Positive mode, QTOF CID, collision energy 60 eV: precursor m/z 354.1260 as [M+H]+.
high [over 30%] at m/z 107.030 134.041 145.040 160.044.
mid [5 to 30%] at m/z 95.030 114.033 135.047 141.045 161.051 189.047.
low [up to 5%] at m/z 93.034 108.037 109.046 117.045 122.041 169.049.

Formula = C19H16FN3O3
Smiles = CCOc1ccccc1NC(=O)c1nn(-c2ccc(F)cc2)ccc1=O
